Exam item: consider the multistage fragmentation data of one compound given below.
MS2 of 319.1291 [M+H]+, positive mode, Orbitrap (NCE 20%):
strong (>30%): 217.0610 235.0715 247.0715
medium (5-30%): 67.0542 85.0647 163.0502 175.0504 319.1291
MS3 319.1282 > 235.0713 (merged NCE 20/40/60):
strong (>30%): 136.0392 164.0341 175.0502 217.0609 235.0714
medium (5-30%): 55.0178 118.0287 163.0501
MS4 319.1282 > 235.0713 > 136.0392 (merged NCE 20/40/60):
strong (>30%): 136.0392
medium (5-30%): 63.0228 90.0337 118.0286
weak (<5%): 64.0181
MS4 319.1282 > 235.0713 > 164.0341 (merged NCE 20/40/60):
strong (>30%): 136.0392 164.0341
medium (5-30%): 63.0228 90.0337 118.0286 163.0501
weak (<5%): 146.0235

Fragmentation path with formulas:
C16H19N2O5+ -(C5H8O)-> C11H11N2O4+ -(C4H5NO2)-> C7H6NO2+
{"formula": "C16H18N2O5", "smiles": "O=C(O)CCN(C(=O)c1nccc2occc12)C1CCOCC1"}
